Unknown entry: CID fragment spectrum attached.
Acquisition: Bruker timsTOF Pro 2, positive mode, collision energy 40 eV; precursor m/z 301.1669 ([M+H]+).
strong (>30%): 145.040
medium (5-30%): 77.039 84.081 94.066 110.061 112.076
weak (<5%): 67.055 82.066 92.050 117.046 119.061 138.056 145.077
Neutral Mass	300.1586
Fragments	145.040 C8H5N2O+, 112.076 C6H10NO+, 110.061 C6H8NO+, 94.066 C6H8N+, 84.081 C5H10N+, 82.066 C5H8N+, 77.039 C6H5+
Diagnostic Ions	84.081 = tetrahydropyridinium (piperidine type); 77.039 = phenyl
Formula	C16H20N4O2
Groups	urea; benzene ring; piperidine
Smiles	CCNC(=O)N1CCC(c2nc(-c3ccccc3)no2)CC1
Name	N-ethyl-4-(3-phenyl-1,2,4-oxadiazol-5-yl)piperidine-1-carboxamide
